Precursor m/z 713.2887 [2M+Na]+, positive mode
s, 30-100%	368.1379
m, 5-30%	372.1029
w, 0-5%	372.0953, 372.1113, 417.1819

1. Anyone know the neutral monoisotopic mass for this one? 345.1489
2. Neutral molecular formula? C18H20FN3O3
3. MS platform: Bruker timsTOF Pro 2
4. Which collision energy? stepped 20/40/60 eV
5. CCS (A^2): 250.8
